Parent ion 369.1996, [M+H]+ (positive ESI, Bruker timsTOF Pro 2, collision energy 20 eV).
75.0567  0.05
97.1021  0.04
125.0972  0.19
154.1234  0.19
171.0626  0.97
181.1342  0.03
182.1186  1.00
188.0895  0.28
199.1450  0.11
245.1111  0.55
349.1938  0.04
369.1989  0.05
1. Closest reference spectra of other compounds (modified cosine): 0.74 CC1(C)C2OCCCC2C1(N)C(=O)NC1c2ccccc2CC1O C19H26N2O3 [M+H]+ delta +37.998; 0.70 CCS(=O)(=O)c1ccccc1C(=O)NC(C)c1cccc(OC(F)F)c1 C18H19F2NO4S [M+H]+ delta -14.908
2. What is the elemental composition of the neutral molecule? C19H26F2N2O3
3. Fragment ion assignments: 349.1938 C19H26FN2O3+; 245.1111 C11H15F2N2O2+; 199.1450 C10H19N2O2+; 188.0895 C9H12F2NO+; 171.0626 C9H9F2O+; 154.1234 C9H16NO+; 125.0972 C8H13O+; 75.0567 C2H7N2O+
4. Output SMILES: CC(NC(=O)CNC(=O)CC1CCCCC1)c1cccc(OC(F)F)c1
